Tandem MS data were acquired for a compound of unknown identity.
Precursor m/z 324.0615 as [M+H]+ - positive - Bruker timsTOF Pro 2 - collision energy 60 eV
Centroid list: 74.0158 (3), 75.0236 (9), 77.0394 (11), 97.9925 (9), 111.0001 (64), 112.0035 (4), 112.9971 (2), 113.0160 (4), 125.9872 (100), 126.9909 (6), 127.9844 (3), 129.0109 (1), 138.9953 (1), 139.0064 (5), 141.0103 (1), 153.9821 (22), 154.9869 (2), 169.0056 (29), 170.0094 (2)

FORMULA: C13H13ClF3NO3
SMILES: Clc1ccc(OC)c(C(=O)N2CCC(O)(C(F)(F)F)C2)c1
